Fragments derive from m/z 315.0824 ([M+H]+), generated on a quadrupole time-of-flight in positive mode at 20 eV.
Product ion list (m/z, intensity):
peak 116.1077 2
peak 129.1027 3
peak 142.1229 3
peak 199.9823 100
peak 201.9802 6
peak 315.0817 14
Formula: C12H19BrN4O
Smiles: COCCN(CCNc1ncncc1Br)C1CC1
